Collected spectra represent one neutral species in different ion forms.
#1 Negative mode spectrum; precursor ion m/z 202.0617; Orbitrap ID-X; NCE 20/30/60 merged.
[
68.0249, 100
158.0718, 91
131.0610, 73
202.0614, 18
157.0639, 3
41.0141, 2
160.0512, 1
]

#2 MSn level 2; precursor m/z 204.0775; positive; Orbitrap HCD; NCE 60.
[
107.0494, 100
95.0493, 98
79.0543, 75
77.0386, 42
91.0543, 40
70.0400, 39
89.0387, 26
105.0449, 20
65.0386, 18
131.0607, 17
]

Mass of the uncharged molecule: 203.0690 from 202.0617 as [M-H]-, 203.0702 from 204.0775 as [M+H]+.
Formula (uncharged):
C10H9N3O2
Write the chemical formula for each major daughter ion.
from the [M-H]- precursor, 158.0718 C9H8N3-, 157.0639 C9H7N3-, 68.0249 C2H2N3-
Compound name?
3-methyl-4-(1H-1,2,4-triazol-1-yl)benzoic acid
Tentative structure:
Cc1cc(C(=O)O)ccc1-n1cncn1
